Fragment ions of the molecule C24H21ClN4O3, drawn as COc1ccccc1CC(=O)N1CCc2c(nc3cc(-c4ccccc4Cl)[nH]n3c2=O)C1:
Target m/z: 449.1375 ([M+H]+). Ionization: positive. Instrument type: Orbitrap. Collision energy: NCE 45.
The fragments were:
#,Peak m/z,Relative intensity,label
1,80.049,3,C5H6N+
2,91.054,5,C7H7+
3,93.070,4,C7H9+
4,121.065,54,C8H9O+
5,194.048,5,
6,244.063,8,C13H11ClN3+
7,256.063,3,C14H11ClN3+
8,272.059,21,C14H11ClN3O+
9,273.090,20,C14H14ClN4+
10,284.059,5,C15H11ClN3O+
11,299.069,4,C15H12ClN4O+
12,301.085,100,C15H14ClN4O+
